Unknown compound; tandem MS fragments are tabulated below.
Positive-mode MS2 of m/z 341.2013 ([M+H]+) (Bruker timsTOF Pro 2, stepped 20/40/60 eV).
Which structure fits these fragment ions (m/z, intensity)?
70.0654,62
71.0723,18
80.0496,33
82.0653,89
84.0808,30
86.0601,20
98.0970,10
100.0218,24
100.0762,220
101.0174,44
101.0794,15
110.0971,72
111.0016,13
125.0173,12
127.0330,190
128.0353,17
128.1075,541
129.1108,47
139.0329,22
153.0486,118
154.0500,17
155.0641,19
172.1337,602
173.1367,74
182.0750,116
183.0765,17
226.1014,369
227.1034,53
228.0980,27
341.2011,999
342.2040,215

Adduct [M+H]+ -> M = 341.2013 - 1.0073 = 340.1940 Da
How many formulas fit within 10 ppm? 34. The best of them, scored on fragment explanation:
C16H28N4O2S +2.1 ppm, 86%
C15H30ClFN2O3 +3.3 ppm, 75%
C14H30FN2O4P +3.8 ppm, 81%
C16H28N4O2S is favoured by the fragmentation data (+2.1 ppm; RDBE 5).
Explained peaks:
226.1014 C10H16N3OS+, loss of C6H13NO
182.0750 C8H12N3S+, loss of C8H17NO2
172.1337 C9H18NO2+, loss of C7H11N3S
153.0486 C7H9N2S+, loss of C9H20N2O2
128.1075 C7H14NO+, loss of C9H15N3OS
127.0330 C5H7N2S+, loss of C11H22N2O2
100.0762 C5H10NO+, loss of C11H19N3OS; methylene-morpholinium
For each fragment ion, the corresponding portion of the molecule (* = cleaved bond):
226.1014 *CC(O)CN1CCN(c2nccs2)CC1
182.0750 *CN1CCN(c2nccs2)CC1
172.1337 *CC(O)CN1CC(C)OC(C)C1
153.0486 *CCN(CC*)c1nccs1
The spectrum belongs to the C16H28N4O2S compound CC1CN(CC(O)CN2CCN(c3nccs3)CC2)CC(C)O1.
Without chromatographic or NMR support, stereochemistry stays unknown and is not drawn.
